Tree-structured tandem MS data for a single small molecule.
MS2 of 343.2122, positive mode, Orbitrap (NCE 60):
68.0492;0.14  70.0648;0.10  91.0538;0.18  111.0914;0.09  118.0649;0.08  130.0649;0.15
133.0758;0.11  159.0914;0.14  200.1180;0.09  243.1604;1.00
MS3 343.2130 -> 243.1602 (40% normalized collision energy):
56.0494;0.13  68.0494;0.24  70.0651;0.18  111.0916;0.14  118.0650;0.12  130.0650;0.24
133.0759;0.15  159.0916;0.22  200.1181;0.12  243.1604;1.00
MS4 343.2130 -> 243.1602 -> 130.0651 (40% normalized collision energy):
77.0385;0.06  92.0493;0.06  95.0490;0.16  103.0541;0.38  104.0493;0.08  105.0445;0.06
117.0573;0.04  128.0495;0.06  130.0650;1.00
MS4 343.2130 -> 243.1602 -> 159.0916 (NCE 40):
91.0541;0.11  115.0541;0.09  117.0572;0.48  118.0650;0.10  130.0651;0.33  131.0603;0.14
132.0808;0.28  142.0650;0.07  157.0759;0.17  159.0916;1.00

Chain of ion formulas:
C19H27N4O2+ -(C5H8O2)-> C14H19N4+ -(C4H8N2)-> C10H11N2+
adduct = [M+H]+
formula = C19H26N4O2
smiles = Cc1cc(N2CCN(C(=O)OC(C)(C)C)CC2)n(-c2ccccc2)n1
